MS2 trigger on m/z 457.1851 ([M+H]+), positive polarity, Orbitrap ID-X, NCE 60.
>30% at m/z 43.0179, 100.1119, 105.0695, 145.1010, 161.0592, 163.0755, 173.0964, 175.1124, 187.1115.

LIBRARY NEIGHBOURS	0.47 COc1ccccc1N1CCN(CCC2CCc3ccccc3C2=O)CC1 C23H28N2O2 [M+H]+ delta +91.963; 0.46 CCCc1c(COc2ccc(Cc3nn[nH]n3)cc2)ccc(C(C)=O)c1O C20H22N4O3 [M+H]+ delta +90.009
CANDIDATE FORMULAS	C25H28O8 (-1.3 ppm), C12H26F5N8O3P (-1.6 ppm), C13H26ClF5N8O2 (-2.0 ppm), C18H26ClFN8O3 (-4.9 ppm); 120 CHNOPSFCl formulas within 5 ppm
FORMULA	C25H28O8
FRAGMENTS	187.1115 C13H15O+, 173.0964 C12H13O+, 163.0755 C10H11O2+, 105.0695 C8H9+, 43.0179 C2H3O+
CLASS	Organoheterocyclic compounds > Dioxepanes > 1,4-dioxepanes
SMILES	C12OC(C)(C3=CC(=O)OC(C)(C)C34OC14)C1CC3(C)C(=C)C4(C(=O)OC(C)C4(O)C3=O)C21C
